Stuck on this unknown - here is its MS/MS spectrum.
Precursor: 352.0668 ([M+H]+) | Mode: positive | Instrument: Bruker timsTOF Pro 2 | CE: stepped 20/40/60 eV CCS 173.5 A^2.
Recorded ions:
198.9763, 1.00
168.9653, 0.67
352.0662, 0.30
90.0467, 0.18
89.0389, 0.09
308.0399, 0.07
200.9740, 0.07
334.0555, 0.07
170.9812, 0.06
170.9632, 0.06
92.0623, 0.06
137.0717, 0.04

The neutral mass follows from [M+H]+ as 352.0668 - 1.0073 = 351.0595 Da.
Allowing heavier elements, C15H18BrN3O2 fits at +3.7 ppm (RDBE 8).
Peak-by-peak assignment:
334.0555 C15H17BrN3O+, loss of water (H2O)
308.0399 C13H15BrN3O+, loss of C2H4O
198.9763 C8H8BrO+, loss of C7H11N3O
170.9812 C7H8Br+, loss of C8H11N3O2
168.9653 C7H6Br+, loss of C8H13N3O2
90.0467 C7H6+, loss of C8H13BrN3O2
89.0389 C7H5+, loss of C8H14BrN3O2
Answer: C15H18BrN3O2, C1(NCc2cc(Br)ccc2OC)CCOC1c1ccn[nH]1
